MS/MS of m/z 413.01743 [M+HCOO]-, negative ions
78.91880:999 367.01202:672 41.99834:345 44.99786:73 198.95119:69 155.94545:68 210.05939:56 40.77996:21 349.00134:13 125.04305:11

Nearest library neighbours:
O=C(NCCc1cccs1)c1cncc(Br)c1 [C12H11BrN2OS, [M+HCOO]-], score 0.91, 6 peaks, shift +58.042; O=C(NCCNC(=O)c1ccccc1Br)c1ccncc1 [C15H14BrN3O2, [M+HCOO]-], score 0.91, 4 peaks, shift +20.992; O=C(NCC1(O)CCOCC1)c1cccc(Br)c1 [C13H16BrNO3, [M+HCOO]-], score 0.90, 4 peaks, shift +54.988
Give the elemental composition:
C15H17BrN2O2S
Fragment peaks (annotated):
367.01202 C15H16BrN2O2S-, 198.95119 C6H4BrN2O-, 155.94545 C5H3BrN-, 78.91880 Br-, 41.99834 CNO-
What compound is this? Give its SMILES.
O=C(NCCC(CCO)c1cccs1)c1cncc(Br)c1
Which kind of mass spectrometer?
Orbitrap ID-X, MSn scans merged into one pseudo-MS2
Collision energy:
merged NCE 15/20/40/60
